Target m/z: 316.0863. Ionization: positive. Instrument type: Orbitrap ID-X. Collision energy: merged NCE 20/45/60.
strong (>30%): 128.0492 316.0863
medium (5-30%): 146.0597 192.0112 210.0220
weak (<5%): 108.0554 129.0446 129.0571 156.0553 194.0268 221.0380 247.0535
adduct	[M+H]+
formula	C14H13N5O2S
groups	sulfonamide, benzene ring, pyridine
smiles	O=S(=O)(c1cccc2cccnc12)N1CC(n2nccn2)C1
